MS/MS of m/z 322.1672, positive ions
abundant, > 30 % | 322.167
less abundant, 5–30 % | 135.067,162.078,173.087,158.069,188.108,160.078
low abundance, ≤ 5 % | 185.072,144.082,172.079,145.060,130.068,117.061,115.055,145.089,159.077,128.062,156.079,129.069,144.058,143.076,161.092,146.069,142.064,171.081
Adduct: [M+H]+
Formula: C18H19N5O
Precursor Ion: C18H20N5O+
Fragments: 188.108 C12H14NO+, 162.078 C7H8N5+, 160.078 C10H10NO+, 145.089 C10H11N+, 144.082 C10H10N+, 135.067 C6H7N4+, 128.062 C10H8+, 115.055 C9H7+
Smiles: COc1ccc2c(c1)C1(CC1)CN(c1ccc3nnc(C)n3n1)C2
Instrument: Bruker timsTOF Pro 2
Collision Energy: stepped 20/40/60 eV
Ccs: 181.0
